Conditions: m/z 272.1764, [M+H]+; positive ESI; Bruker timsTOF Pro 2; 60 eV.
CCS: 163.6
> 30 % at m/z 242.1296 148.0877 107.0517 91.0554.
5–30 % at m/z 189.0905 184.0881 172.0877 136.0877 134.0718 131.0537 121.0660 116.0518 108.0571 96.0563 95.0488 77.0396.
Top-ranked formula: C16H21N3O
Predicted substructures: methoxy, benzene ring
Which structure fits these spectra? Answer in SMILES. COc1ccccc1Cc1nnc2n1CC(C)(C)CC2
What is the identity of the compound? 3-[(2-methoxyphenyl)methyl]-6,6-dimethyl-5H,6H,7H,8H-[1,2,4]triazolo[4,3-a]pyridine
